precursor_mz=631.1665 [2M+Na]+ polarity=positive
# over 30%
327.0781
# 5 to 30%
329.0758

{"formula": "C15H16N2O3S", "instrument": "Bruker timsTOF Pro 2", "collision_energy": "stepped 20/40/60 eV", "ccs": "243.2"}
